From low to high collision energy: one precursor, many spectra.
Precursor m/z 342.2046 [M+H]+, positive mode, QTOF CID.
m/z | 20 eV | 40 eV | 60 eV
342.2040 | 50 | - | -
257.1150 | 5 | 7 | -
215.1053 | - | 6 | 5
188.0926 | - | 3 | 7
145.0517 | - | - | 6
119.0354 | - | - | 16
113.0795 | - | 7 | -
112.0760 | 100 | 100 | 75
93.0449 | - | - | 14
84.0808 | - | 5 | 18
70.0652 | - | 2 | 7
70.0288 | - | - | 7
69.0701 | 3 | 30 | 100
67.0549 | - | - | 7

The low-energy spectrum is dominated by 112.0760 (C6H10NO+), the high-energy spectrum by 69.0701 (C5H9+).
{"fragments": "112.0760 C6H10NO+, 93.0449 C5H5N2+, 84.0808 C5H10N+, 69.0701 C5H9+", "formula": "C17H23N7O", "smiles": "c1(-n2cccn2)cncc(N2CCN(C(=O)N3CCCCC3)CC2)n1", "name": "2-[4-(piperidine-1-carbonyl)piperazin-1-yl]-6-(1H-pyrazol-1-yl)pyrazine"}
